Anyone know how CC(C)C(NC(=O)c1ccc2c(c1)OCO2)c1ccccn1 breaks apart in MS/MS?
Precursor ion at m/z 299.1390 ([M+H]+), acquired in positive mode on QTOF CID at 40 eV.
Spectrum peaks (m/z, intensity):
93.058[28],118.066[22],119.073[26]
121.029[227],134.097[147],149.024[999]
